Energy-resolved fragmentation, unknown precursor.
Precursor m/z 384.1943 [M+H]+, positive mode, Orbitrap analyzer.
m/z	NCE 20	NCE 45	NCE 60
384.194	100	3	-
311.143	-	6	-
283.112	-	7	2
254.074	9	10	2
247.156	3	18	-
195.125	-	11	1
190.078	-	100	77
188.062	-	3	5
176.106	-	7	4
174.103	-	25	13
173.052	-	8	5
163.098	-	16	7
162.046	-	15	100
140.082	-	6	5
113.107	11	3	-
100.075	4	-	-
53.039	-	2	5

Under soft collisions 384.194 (C19H23FN7O+) leads; under hard collisions 162.046 (C8H5FN3+) leads.
Q: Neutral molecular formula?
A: C19H22FN7O
Q: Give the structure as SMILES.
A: Cc1nc(C(=O)N(C)C)nc(N2CCC(Nc3ncc(C#N)cc3F)C2)c1C
